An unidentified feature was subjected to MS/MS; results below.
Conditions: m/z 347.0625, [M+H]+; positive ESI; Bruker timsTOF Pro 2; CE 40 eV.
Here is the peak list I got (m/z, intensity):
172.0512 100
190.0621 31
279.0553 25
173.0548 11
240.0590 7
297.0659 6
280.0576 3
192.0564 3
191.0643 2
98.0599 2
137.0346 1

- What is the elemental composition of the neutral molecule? C12H12F2N4O4S
- Top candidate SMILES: n1c(-c2ccnc(OC(F)F)c2)noc1C1CCN(C)S1(=O)=O
